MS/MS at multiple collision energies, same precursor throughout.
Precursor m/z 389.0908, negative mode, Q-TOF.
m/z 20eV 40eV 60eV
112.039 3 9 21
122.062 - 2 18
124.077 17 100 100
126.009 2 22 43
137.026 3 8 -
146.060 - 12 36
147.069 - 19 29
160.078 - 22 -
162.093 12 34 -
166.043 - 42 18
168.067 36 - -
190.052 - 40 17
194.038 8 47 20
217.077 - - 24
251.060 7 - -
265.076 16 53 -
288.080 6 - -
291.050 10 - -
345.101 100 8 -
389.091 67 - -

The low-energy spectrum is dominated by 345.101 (C18H18ClN2O3-), the high-energy spectrum by 124.077 (C7H10NO-).
1. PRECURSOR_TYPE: [M-H]-
2. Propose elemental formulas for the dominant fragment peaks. 345.101 C18H18ClN2O3-; 265.076 C13H14ClN2O2-; 194.038 C10H9ClNO-; 190.052 C10H8NO3-; 168.067 C8H10NO3-; 166.043 C9H9ClN-; 162.093 C10H12NO-; 160.078 C10H10NO-
3. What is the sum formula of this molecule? C19H19ClN2O5
4. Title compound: 5-({1-[1-(4-chlorophenyl)-2-oxopyrrolidin-3-yl]-N-methylformamido}methyl)-2-methylfuran-3-carboxylic acid
5. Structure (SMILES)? Cc1oc(CN(C)C(=O)C2CCN(c3ccc(Cl)cc3)C2=O)cc1C(=O)O
